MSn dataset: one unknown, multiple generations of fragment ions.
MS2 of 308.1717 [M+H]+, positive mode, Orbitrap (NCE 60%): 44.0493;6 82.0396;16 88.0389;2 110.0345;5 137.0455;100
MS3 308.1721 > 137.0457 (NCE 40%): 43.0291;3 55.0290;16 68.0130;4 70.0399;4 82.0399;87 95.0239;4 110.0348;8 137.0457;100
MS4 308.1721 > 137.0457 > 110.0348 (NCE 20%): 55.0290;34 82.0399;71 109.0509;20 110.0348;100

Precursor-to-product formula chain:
C14H22N5O3+ -(C9H17NO2)-> C5H5N4O+ -(CHN)-> C4H4N3O+
formula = C14H21N5O3
smiles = c1cn2c(C(C)NC(=O)OC(C)CC(C)C)nnc2c(=O)[nH]1
